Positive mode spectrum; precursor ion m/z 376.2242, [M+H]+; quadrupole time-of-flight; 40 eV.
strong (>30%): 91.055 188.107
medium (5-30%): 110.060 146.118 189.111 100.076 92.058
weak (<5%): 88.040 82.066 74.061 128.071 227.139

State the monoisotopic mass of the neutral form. 375.2158. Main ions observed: 188.107 C12H14NO+, 110.060 C6H8NO+, 91.055 C7H7+. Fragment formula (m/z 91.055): C7H7+. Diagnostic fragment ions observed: 100.076 = methylene-morpholinium, 91.055 = benzyl/tropylium. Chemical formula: C20H29N3O4. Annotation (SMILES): CCOCC1CN(C(=O)NC2CC(=O)N(Cc3ccccc3)C2C)CCO1.
